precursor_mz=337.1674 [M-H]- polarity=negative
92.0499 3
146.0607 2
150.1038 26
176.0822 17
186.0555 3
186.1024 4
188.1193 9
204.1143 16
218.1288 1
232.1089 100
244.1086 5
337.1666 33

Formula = C19H22N4O2
Smiles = C1C(=O)N(c2ccccc2)CC1C(=O)Nc1cc(C2CCCC2)[nH]n1
Instrument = Bruker timsTOF Pro 2
Collision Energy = 20/40/60 eV combined
Ccs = 204.1
